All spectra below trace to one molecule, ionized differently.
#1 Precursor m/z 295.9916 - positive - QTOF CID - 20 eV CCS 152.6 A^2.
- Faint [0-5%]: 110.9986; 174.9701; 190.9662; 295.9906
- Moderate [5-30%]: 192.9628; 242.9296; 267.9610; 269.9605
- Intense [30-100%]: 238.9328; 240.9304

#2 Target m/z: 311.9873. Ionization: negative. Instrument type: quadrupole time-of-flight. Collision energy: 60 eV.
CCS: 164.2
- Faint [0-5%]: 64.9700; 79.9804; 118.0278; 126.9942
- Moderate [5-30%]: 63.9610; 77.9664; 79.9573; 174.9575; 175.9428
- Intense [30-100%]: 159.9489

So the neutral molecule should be 312.9949 from 295.9916 as [M+H-H2O]+, 312.9946 from 311.9873 as [M-H]-.
formula	C10H13Cl2NO4S
fragments	from the [M-H]- precursor, 79.9804 H2NO2S-, 79.9573 O3S-, 77.9664 NO2S-, 64.9700 HO2S-, 63.9610 O2S-
smiles	COc1c(S(=O)(=O)NCC(C)O)ccc(Cl)c1Cl
name	3,4-dichloro-N-(2-hydroxypropyl)-2-methoxybenzene-1-sulfonamide
